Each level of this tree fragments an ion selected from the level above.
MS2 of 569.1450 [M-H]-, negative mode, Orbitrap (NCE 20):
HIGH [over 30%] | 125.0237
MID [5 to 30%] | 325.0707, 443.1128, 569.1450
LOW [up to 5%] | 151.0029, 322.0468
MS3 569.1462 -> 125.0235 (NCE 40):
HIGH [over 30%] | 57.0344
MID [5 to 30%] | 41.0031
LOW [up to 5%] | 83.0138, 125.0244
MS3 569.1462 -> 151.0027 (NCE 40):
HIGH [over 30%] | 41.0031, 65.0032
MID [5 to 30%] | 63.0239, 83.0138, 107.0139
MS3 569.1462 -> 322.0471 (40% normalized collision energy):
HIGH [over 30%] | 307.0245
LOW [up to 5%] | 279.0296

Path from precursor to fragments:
C32H25O10- -(C26H20O7)-> C6H5O3-
C32H25O10- -(C25H22O6)-> C7H3O4-
C32H25O10- -(C14H15O4)-> C18H10O6-
FORMULA	C32H26O10
CLASS	Biflavonoids and polyflavonoids
NP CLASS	Shikimates and Phenylpropanoids; Flavonoids
NAME	(-)-CHAMAEJASMENIN B
SMILES	COc1ccc(C2Oc3cc(O)cc(O)c3C(=O)C2C2C(=O)c3c(O)cc(O)cc3OC2c2ccc(OC)cc2)cc1
MAIN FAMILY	Thymelaeaceae
